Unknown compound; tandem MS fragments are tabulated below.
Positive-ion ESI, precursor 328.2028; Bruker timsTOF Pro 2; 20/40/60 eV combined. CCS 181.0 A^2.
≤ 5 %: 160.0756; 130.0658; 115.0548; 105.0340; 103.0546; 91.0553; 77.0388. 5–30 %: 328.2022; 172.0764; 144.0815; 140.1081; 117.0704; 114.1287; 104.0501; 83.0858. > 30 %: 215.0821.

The [M+H]+ assignment implies a neutral mass of 328.2028 - 1.0073 = 327.1955 Da.
Entry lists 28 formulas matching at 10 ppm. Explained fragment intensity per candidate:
C19H25N3O2 +2.6 ppm, 99%
C9H23F2N9O2 +3.8 ppm, 80%
C14H26ClN7 +5.2 ppm, 87%
Under C19H25N3O2, m/z 140.1081 reads as C8H14NO+; under C14H26ClN7 it has no valid formula.
Given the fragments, C19H25N3O2 is the most plausible formula (+2.6 ppm; RDBE 9).
My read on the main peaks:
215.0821 C12H11N2O2+, loss of C7H15N
172.0764 C11H10NO+, loss of C8H16N2O
144.0815 C10H10N+, loss of C9H16N2O2
140.1081 C8H14NO+, loss of C11H12N2O
114.1287 C7H16N+, loss of C12H10N2O2
104.0501 C7H6N+, loss of C12H20N2O2
83.0858 C6H11+, loss of C13H15N3O2
Cleavage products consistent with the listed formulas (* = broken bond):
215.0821 *C(=O)NCCc1coc(-c2ccccc2)n1
172.0764 *CCc1coc(-c2ccccc2)n1
140.1081 *C(=O)N(C)C1CCCCC1
114.1287 *N(C)C1CCCCC1
Structure: CN(C(=O)NCCc1coc(-c2ccccc2)n1)C1CCCCC1 (C19H25N3O2).
